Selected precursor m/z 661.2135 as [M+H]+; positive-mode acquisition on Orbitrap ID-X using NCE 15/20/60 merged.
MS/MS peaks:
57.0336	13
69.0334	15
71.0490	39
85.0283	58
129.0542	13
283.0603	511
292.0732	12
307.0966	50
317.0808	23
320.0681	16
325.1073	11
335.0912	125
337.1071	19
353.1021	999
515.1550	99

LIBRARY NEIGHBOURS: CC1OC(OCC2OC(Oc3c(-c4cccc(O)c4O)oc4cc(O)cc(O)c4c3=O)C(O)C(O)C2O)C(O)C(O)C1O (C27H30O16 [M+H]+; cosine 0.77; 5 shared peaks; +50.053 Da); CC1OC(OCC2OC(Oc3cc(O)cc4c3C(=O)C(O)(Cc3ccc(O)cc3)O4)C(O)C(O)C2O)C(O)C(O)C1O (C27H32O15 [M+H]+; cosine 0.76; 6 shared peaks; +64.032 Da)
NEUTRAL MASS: 660.2054
FORMULA: C32H36O15
CLASS: Phenylpropanoids and polyketides > Isoflavonoids > Isoflavans
SMILES: CC1OC(OCC2OC(OCC3(C)C=Cc4c(cc5occ(-c6ccc(O)cc6)c(=O)c5c4O)O3)C(O)C(O)C2O)C(O)C(O)C1O
